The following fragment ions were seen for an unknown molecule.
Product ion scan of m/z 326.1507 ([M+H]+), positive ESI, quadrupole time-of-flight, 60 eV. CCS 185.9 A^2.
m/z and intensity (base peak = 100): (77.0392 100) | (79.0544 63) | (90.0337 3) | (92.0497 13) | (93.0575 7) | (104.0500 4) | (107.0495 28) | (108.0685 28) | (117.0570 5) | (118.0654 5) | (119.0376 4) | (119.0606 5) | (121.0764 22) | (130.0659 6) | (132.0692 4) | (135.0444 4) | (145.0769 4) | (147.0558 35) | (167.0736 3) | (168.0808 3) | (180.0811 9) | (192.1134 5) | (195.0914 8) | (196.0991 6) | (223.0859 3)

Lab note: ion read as [M+H]+, so M = 326.1507 - 1.0073 = 325.1434 Da.
39 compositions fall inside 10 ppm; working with C18H19N3O3 (+2.4 ppm; RDBE 11).
Peak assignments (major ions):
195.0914 C13H11N2+, loss of C5H9NO3
180.0811 C13H10N+, loss of C5H10N2O3
147.0558 C8H7N2O+, loss of C10H13NO2
121.0764 C7H9N2+, loss of C11H11NO3
108.0685 C6H8N2+, loss of C12H12NO3
107.0495 C7H7O+, loss of C11H13N3O2
92.0497 C6H6N+, loss of C12H14N2O3
79.0544 C6H7+, loss of C12H13N3O3
77.0392 C6H5+, loss of C12H15N3O3; phenyl
Assign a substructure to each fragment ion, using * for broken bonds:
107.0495 *C1CC1c1ccco1
92.0497 *Nc1cccc(*)c1
79.0544 *c1cccc(*)c1
77.0392 *c1cccc(*)c1
So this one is 2-(furan-2-yl)-N-[3-(2-oxo-1,3-diazinan-1-yl)phenyl]cyclopropane-1-carboxamide, C18H19N3O3, with SMILES O=C(Nc1cccc(N2CCCNC2=O)c1)C1CC1c1ccco1.
